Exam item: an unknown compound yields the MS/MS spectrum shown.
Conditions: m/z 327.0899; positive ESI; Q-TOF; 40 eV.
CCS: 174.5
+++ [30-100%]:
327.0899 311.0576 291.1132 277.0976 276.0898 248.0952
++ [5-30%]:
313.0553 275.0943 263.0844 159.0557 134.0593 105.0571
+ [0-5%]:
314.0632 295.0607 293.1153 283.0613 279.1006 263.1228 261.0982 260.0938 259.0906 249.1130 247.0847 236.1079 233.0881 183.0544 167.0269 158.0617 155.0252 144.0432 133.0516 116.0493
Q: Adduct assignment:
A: [M+H]+
Q: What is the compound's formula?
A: C18H15ClN2O2
Q: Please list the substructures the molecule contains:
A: methoxy, benzene ring, pyrimidine
Q: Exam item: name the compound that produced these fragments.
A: 2-[1-chloro-2-(4-methoxyphenyl)ethenyl]-8-methyl-3,4-dihydroquinazolin-4-one
Q: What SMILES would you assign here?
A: COc1ccc(C=C(Cl)c2nc3c(C)cccc3c(=O)[nH]2)cc1
